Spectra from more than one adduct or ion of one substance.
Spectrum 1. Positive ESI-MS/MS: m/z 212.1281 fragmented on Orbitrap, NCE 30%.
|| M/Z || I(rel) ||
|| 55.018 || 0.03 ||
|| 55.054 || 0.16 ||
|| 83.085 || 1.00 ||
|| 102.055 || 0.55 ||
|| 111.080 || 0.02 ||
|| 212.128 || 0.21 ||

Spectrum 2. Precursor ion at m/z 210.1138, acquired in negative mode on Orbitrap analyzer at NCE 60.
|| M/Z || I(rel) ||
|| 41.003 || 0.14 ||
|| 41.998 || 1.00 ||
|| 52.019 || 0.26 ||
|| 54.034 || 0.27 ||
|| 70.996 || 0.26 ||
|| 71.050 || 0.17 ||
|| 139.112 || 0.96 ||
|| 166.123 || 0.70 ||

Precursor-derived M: 211.1208 from 212.1281 as [M+H]+; 211.1211 from 210.1138 as [M-H]-.
1. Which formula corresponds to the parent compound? C11H17NO3
2. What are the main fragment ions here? from the [M+H]+ precursor, 102.055 C4H8NO2+, 83.085 C6H11+, 55.054 C4H7+
3. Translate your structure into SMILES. O=C(O)C1CN(C(=O)C2CCCCC2)C1
